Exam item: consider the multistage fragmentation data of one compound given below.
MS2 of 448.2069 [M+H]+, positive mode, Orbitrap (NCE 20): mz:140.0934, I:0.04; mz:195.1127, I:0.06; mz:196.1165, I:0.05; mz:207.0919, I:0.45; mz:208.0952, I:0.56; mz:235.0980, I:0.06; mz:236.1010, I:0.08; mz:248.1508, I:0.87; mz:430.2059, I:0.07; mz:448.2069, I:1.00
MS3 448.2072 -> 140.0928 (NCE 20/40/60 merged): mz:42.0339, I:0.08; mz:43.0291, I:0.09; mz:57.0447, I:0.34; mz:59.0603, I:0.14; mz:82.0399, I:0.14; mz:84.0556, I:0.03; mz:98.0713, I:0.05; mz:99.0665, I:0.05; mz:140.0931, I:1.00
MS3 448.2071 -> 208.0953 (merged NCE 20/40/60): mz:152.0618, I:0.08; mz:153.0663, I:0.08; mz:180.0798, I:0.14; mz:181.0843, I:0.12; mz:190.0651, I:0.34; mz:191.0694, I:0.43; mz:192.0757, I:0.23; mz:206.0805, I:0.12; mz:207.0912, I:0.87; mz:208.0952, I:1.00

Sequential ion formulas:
C21H25F3N7O+ -(C16H15F3N2O)-> C5H10N5+
formula	C21H24F3N7O
smiles	CNc1nc(C)nc(NC2CCCC(C(=O)NCc3ccc(C#N)cc3C(F)(F)F)C2)n1
